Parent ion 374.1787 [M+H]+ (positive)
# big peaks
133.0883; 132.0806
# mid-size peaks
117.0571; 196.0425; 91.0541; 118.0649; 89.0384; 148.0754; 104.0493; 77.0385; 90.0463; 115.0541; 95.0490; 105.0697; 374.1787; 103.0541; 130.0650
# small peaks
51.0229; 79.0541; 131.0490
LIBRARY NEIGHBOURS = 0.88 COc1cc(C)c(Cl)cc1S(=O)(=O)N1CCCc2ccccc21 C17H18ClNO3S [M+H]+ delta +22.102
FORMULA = C21H27NO3S
FRAGMENTS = 133.0883 C9H11N+, 132.0806 C9H10N+, 117.0571 C8H7N+
DIAGNOSTIC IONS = 91.0541 = benzyl/tropylium, 77.0385 = phenyl
RDBE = 9
SMILES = CCOc1cc(C)c(C(C)C)cc1S(=O)(=O)N1CCCc2ccccc21
INSTRUMENT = Orbitrap ID-X, MSn scans merged into one pseudo-MS2
COLLISION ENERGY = merged NCE 20/30/40/60
